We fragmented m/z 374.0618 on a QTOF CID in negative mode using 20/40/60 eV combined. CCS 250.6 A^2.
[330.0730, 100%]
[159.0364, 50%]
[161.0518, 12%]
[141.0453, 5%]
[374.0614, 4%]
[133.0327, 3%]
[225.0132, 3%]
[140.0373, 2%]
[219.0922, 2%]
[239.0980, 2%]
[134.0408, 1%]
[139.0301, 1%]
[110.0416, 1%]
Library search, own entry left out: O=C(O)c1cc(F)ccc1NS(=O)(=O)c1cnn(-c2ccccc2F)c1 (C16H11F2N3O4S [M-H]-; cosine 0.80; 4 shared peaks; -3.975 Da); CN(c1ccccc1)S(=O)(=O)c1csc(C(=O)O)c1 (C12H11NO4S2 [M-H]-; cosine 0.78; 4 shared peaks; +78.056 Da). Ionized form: [M-H]-. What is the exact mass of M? 375.0689. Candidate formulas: C17H14FN3O4S (+0.5 ppm), C15H16F3N3OS2 (+1.0 ppm), C12H9N9O6 (+4.0 ppm), C11H15Cl2N9O2 (-9.3 ppm); 149 CHNOPSFCl formulas within 10 ppm. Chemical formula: C17H14FN3O4S. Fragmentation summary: 330.0730 C16H13FN3O2S-, 161.0518 C9H6FN2-, 159.0364 C9H4FN2-. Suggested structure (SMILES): O=C(O)Cc1cccc(NS(=O)(=O)c2cnn(-c3ccccc3F)c2)c1. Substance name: 2-{3-[1-(2-fluorophenyl)-1H-pyrazole-4-sulfonamido]phenyl}acetic acid.
